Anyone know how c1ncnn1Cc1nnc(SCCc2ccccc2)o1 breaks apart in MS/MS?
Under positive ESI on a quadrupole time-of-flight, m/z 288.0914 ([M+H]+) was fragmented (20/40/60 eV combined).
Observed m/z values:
Intense: 105.0702 [C8H9+] | Moderate: 77.0388 [C6H5+], 79.0544 [C6H7+], 103.0545 [C8H7+], 219.0593 [C11H11N2OS+], 288.0918 [C13H14N5OS+] | Faint: 91.0545 [C7H7+]
CCS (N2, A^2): 168.8
